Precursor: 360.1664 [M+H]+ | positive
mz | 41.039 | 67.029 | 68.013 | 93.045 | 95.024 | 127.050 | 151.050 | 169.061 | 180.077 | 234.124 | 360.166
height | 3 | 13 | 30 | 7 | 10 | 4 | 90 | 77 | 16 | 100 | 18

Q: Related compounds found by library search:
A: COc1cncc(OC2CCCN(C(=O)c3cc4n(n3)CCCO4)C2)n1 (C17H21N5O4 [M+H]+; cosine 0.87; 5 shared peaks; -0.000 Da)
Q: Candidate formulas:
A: C17H21N5O4 (-0.6 ppm), C16H29Cl2F2NO (-0.8 ppm), C14H30FNO4S2 (-2.5 ppm), C17H24ClF2N3O (+4.3 ppm), C16H24F2N3O2P (+4.7 ppm); 30 CHNOPSFCl formulas within 5 ppm
Q: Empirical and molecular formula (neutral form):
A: C17H21N5O4
Q: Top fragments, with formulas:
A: 234.124 C12H16N3O2+, 180.077 C8H10N3O2+, 151.050 C7H7N2O2+, 68.013 C3H2NO+, 67.029 C3H3N2+
Q: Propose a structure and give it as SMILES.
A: COc1cnc(OC2CCN(C(=O)c3cc4n(n3)CCCO4)CC2)nc1
Q: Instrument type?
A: Orbitrap ID-X, MSn scans merged into one pseudo-MS2
Q: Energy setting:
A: stepped or merged NCE 15/20/40/60
